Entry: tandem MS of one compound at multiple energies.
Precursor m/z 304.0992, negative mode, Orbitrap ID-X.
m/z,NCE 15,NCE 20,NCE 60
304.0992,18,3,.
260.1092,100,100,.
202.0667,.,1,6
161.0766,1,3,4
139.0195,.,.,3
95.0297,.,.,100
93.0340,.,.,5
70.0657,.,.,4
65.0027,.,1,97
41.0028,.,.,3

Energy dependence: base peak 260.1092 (C15H15FNO2-) at low CE -> 95.0297 (C6H4F-) at high CE.
- By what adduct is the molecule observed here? [M-H]-
- Peak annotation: 260.1092 C15H15FNO2-; 95.0297 C6H4F-; 65.0027 C4HO-
- What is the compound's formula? C16H16FNO4
- Assigned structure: CCN(C(=O)c1cc(C(=O)O)co1)C(C)c1ccc(F)cc1
